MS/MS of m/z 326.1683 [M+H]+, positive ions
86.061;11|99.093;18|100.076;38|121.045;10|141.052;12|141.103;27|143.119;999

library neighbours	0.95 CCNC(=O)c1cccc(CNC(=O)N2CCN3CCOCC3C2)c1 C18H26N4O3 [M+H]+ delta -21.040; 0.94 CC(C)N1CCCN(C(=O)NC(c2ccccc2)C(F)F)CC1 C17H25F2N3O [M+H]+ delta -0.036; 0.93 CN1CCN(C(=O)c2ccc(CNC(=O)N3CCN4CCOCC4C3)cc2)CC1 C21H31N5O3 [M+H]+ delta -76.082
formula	C16H21F2N3O2
fragments	143.119 C7H15N2O+; 100.076 C5H10NO+
smiles	O=C(NCCc1cc(F)ccc1F)N1CCN2CCOCC2C1
instrument	Bruker timsTOF Pro 2
collision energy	stepped 20/40/60 eV
ccs	168.0
